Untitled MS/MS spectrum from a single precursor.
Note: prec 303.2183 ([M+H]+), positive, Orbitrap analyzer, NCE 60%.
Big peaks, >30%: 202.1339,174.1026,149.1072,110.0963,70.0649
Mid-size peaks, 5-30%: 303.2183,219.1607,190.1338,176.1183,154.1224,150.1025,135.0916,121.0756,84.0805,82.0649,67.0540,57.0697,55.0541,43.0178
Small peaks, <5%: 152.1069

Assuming [M+H]+, what neutral mass results? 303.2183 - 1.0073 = 302.2110 Da.
Neutral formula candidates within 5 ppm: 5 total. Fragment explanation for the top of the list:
C17H26N4O +1.2 ppm, 100%
C14H27FN4O2 -2.6 ppm, 44%
C17H34S2 +2.7 ppm, 9%
C15H31N2O2P -4.3 ppm, 42%
C16H31ClN2O -4.9 ppm, 41%
Best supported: C17H26N4O, mass error +1.2 ppm, RDBE 7.
Explaining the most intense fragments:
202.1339 C12H16N3+, loss of C5H11NO
190.1338 C11H16N3+, loss of C6H11NO
174.1026 C10H12N3+, loss of C7H15NO
150.1025 C8H12N3+, loss of C9H15NO
149.1072 C9H13N2+, loss of C8H14N2O
110.0963 C7H12N+, loss of C10H15N3O
70.0649 C4H8N+, loss of C13H19N3O; pyrrolinium (proline/pyrrolidine immonium)
Fragment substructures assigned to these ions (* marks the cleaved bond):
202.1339 *CCC(C*)Nc1ncnc2c1CCCC2
150.1025 *Nc1ncnc2c1CCCC2
70.0649 *C1CCN(*)C1
Output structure c1nc2c(c(NC3CCN(C4CCOCC4)C3)n1)CCCC2, formula C17H26N4O.
